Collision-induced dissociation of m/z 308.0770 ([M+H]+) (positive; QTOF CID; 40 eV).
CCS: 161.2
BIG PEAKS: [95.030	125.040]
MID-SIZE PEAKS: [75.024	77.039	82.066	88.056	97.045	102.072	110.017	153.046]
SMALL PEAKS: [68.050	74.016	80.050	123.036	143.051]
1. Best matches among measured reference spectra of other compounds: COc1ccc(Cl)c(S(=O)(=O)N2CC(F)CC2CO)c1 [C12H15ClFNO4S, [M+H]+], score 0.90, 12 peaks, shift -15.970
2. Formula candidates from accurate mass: C10H10ClN9O (+0.1 ppm), C12H15F2NO4S (+2.4 ppm), C9H20Cl2FN3OS (+3.0 ppm), C13H14N3O4P (-8.0 ppm), C7H18FN3O5S2 (+8.2 ppm); 56 CHNOPSFCl formulas within 10 ppm
3. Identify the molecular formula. C12H15F2NO4S
4. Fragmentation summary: 125.040 C7H6FO+, 95.030 C6H4F+, 77.039 C6H5+
5. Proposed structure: COc1cc(S(=O)(=O)N2CC(F)CC2CO)ccc1F
